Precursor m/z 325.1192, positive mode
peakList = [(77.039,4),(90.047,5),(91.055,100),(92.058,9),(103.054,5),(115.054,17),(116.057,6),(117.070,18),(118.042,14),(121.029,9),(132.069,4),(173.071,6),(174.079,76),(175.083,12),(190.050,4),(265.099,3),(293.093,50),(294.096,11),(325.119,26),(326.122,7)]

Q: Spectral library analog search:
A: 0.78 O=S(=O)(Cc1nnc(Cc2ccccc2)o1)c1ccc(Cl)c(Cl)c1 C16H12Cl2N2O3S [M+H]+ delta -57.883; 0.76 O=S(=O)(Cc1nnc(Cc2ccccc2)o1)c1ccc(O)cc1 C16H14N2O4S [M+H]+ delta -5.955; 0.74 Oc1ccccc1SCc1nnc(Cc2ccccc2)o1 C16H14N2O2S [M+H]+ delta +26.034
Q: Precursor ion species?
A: [M+H]+
Q: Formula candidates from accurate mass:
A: C18H16N2O4 (+2.8 ppm), C18H16F4O (-5.6 ppm), C14H18FN4O2P (-9.9 ppm); 61 CHNOPSFCl formulas within 10 ppm
Q: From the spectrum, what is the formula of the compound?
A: C18H16N2O4
Q: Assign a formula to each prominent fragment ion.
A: 293.093 C17H13N2O3+; 174.079 C10H10N2O+; 121.029 C7H5O2+; 118.042 C8H6O+; 91.055 C7H7+
Q: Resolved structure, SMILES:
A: C(=O)(OC)c1ccc(OCc2nnc(Cc3ccccc3)o2)cc1
Q: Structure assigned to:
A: methyl 4-[(5-benzyl-1,3,4-oxadiazol-2-yl)methoxy]benzoate
Q: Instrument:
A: Bruker timsTOF Pro 2
Q: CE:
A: 20/40/60 eV combined
Q: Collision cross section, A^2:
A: 183.9
